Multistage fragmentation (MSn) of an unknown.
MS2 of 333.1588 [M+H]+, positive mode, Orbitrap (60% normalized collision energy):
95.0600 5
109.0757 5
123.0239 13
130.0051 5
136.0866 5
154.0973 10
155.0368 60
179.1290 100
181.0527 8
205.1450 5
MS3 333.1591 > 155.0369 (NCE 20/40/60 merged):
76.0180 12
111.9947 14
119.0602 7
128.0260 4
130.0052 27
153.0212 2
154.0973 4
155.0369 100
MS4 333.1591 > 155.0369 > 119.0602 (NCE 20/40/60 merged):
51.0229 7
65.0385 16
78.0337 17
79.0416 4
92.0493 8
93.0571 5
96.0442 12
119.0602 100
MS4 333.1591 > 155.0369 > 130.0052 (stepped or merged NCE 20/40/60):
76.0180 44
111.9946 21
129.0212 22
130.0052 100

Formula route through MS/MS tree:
C16H22ClN6+ -(C9H14N4)-> C7H8ClN2+ -(ClH)-> C7H7N2+
{"formula": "C16H21ClN6", "smiles": "Cc1cc(N(C)C)nc(N2CCN(c3ccc(Cl)cn3)CC2)n1"}
